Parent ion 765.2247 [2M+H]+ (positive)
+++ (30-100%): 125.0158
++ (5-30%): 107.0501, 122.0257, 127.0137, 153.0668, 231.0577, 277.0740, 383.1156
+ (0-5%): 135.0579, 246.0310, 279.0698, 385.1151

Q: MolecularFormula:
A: C21H19ClN2O3
Q: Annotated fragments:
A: 383.1156 C21H20ClN2O3+; 277.0740 C14H14ClN2O2+; 125.0158 C7H6Cl+
Q: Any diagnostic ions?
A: 125.0158 = chlorobenzyl; 107.0501 = hydroxybenzyl
Q: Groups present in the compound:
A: amide; phenol; benzene ring; pyridine; aryl chloride
Q: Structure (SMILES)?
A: CN(Cc1ccc(O)cc1)C(=O)c1ccc(=O)n(Cc2ccccc2Cl)c1
Q: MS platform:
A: Bruker timsTOF Pro 2
Q: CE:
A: 60 eV
Q: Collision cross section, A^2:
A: 264.6
